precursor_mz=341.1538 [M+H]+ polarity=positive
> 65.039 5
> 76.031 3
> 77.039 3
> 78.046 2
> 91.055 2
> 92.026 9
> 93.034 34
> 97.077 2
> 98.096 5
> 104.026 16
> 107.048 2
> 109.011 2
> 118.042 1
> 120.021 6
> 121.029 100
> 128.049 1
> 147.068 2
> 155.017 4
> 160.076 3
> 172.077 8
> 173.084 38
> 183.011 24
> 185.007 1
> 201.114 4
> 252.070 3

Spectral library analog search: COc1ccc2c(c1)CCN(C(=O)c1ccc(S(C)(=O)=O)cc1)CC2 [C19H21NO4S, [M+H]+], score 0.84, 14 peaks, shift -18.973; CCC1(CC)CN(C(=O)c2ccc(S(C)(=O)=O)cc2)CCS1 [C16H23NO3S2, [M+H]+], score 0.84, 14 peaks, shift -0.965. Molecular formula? C16H24N2O4S. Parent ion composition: C16H25N2O4S+. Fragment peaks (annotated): 183.011 C8H7O3S+; 173.084 C11H11NO+; 104.026 C7H4O+. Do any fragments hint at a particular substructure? 77.039 = phenyl. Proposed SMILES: CC(C)(O)CN1CCN(C(=O)c2ccc(S(C)(=O)=O)cc2)CC1. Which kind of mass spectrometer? Bruker timsTOF Pro 2. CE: 60 eV. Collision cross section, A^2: 192.4.
